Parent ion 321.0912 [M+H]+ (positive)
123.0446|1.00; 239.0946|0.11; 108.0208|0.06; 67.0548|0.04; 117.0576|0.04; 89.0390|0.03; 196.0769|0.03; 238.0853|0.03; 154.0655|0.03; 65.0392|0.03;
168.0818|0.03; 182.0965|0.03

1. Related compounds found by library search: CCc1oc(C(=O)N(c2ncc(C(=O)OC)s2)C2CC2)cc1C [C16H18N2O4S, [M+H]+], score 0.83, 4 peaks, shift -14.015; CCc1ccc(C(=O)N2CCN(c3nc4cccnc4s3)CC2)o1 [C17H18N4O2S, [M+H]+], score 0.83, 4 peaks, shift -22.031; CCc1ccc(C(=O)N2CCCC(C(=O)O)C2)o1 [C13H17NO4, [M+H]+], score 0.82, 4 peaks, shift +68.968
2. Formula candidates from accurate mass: C15H16N2O4S (+2.6 ppm), C12H15ClF2N4O2 (-3.9 ppm), C10H16F4N2O3S (+6.7 ppm); 79 CHNOPSFCl formulas within 10 ppm
3. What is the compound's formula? C15H16N2O4S
4. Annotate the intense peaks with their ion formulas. 239.0946 C15H13NO2+; 123.0446 C7H7O2+; 117.0576 C8H7N+; 108.0208 C6H4O2+; 67.0548 C5H7+
5. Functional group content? amide; sulfonamide; benzene ring; furan
6. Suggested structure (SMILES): CCc1ccc(C(=O)N2CCc3ccc(S(N)(=O)=O)cc32)o1
7. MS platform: Bruker timsTOF Pro 2
8. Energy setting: 60 eV
9. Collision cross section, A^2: 176.8
